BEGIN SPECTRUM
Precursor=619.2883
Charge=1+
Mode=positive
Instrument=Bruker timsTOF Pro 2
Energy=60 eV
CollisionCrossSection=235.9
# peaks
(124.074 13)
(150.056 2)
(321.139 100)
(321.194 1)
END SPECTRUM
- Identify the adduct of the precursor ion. [2M+Na]+
- Which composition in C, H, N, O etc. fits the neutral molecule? C15H20F2N2O2
- Which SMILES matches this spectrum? CC(CNC(=O)N1CCCC1CO)c1ccc(F)cc1F
